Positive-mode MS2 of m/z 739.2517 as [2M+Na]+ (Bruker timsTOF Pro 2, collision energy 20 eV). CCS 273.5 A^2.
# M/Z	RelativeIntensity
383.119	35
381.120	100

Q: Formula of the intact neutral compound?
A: C17H19ClN6O
